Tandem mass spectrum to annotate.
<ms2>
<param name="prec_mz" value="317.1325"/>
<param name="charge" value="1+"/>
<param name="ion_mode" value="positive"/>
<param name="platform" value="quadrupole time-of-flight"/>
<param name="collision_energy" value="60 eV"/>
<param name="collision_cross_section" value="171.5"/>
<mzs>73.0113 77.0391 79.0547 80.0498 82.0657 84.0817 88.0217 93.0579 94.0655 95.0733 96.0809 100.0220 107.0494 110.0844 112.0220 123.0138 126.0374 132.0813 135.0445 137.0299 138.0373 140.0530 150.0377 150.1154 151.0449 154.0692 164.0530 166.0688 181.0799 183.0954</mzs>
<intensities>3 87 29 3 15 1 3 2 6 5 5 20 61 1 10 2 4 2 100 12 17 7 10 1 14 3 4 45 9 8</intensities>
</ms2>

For [M+H]+ the neutral molecule weighs 317.1325 - 1.0073 = 316.1252.
Of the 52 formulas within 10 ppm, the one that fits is C17H20N2O2S (+2.1 ppm, RDBE 9).
Sub-formulas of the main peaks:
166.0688 C9H12NS+, loss of C8H9NO2
135.0445 C8H7O2+, loss of C9H14N2S
107.0494 C7H7O+, loss of C10H14N2OS
79.0547 C6H7+, loss of C11H14N2O2S
77.0391 C6H5+, loss of C11H16N2O2S; phenyl
Possible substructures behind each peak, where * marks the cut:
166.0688 *CCC(CC*)c1ncc(C)s1
135.0445 *C(=O)c1ccc(C)cc1O
107.0494 *c1ccc(C)cc1O
What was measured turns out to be Cc1ccc(C(=O)N2CCC(c3ncc(C)s3)CC2)c(O)c1, i.e. C17H20N2O2S.
